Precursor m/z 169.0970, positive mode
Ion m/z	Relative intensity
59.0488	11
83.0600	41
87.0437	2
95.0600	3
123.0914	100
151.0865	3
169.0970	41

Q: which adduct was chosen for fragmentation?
[M+H]+
Exact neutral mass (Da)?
168.0899
Which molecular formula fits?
C8H12N2O2
Ion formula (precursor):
C8H13N2O2+
What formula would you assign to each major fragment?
123.0914 C7H11N2+, 83.0600 C4H7N2+, 59.0488 C3H7O+
From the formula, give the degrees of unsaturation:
4
Give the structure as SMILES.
Cn1cc(C(C)(C)C(=O)O)cn1
Instrument:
Orbitrap ID-X
Energy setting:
30% (normalized)
